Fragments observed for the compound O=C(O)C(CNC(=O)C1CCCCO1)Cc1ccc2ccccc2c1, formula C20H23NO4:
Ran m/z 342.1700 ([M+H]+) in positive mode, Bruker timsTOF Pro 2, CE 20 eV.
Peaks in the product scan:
mz,intensity,formula
195.0814,999,C14H11O+
324.1602,149,C20H22NO3+
130.0873,115,C6H12NO2+
85.0661,70,C5H9O+
342.1704,45,C20H24NO4+
212.1079,37,C14H14NO+
183.0813,22,C13H11O+
